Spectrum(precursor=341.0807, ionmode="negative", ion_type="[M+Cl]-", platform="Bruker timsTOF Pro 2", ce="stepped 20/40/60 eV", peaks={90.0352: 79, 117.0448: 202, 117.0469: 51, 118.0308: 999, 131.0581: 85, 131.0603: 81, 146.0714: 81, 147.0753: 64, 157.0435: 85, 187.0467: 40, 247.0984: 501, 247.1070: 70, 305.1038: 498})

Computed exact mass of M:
306.1117
Top-ranked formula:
C17H14N4O2
Determine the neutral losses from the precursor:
ClH (hydrogen chloride) to 305.1038
How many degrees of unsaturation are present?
13
SMILES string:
N#Cc1ccc(OCC(=O)NCc2nc3ccccc3[nH]2)cc1
